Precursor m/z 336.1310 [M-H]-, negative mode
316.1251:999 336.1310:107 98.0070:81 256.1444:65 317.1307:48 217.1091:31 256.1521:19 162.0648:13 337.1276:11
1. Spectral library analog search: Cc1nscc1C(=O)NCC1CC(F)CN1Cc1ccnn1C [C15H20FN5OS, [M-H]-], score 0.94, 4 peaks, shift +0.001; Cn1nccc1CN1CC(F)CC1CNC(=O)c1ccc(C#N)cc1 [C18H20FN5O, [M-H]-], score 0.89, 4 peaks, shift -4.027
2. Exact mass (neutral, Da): 337.1373
3. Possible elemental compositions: C15H26ClFNO2P (+2.7 ppm), C9H19F4N5O4 (+2.8 ppm), C15H20FN5OS (+3.0 ppm), C13H22F2N3O3P (+4.7 ppm); 46 CHNOPSFCl formulas within 10 ppm
4. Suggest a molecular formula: C15H20FN5OS
5. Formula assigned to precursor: C15H19FN5OS-
6. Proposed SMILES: Cc1nscc1C(=O)NCC1CC(F)CN1Cc1nccn1C
7. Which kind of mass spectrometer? Bruker timsTOF Pro 2
8. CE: 20 eV
9. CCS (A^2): 189.0
